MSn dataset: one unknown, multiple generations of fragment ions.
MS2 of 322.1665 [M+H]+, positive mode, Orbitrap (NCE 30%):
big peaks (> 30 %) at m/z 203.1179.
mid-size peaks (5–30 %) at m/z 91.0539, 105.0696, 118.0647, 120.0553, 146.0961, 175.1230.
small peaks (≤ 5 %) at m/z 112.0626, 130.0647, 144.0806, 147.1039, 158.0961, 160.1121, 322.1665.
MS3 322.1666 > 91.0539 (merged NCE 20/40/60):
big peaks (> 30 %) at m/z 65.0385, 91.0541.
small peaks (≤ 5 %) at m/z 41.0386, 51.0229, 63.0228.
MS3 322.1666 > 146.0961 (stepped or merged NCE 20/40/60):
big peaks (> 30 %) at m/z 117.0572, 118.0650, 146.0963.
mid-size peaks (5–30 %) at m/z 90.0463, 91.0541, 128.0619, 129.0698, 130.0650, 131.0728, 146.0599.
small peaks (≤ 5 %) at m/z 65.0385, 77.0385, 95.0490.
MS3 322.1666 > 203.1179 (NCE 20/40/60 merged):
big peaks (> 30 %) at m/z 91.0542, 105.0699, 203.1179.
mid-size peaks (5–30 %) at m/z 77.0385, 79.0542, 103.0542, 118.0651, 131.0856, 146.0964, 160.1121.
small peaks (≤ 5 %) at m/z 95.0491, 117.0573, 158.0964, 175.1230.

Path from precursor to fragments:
C18H20N5O+ -(C11H13N5O)-> C7H7+
C18H20N5O+ -(C8H8N4O)-> C10H12N+
C18H20N5O+ -(C6H5N3)-> C12H15N2O+
1. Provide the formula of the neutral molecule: C18H19N5O
2. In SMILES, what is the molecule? CCC(Cc1ccccc1)=NNC(=O)Cn1nc2ccccc2n1
